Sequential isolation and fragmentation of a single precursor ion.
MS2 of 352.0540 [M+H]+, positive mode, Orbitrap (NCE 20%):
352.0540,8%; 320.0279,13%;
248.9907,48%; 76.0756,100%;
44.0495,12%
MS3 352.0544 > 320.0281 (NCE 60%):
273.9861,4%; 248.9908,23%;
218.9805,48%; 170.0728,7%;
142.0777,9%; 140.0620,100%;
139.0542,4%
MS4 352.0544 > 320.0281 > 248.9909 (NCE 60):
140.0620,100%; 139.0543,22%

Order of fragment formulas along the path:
C16H19BrNO3+ -(CH4O)-> C15H15BrNO2+ -(C3H5NO)-> C12H10BrO+
Molecular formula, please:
C16H18BrNO3
What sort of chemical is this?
Benzenoids > Naphthalenes
Structure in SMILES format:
COCCNC(=O)Cc1c(OC)ccc2cc(Br)ccc12
